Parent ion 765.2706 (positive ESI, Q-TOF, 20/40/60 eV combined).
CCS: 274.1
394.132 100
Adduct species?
[2M+Na]+
Theoretical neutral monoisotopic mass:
371.1416
What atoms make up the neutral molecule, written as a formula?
C18H21N5O2S
